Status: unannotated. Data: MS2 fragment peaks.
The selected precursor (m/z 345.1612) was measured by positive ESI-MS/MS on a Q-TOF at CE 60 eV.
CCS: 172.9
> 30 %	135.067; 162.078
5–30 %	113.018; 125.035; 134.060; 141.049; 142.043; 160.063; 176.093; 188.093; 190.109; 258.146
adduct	[M+H]+
neutral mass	344.1532
fragments	190.109 C9H12N5+, 188.093 C9H10N5+, 176.093 C8H10N5+, 162.078 C7H8N5+, 160.063 C7H6N5+, 135.067 C6H7N4+, 134.060 C6H6N4+, 113.018 C4H5N2S+
formula	C15H20N8S
rdbe	10
groups	aniline nitrogen
name	1-(3-ethyl-1,2,4-thiadiazol-5-yl)-4-{3-methyl-[1,2,4]triazolo[4,3-b]pyridazin-6-yl}-1,4-diazepane
smiles	CCc1nsc(N2CCCN(c3ccc4nnc(C)n4n3)CC2)n1
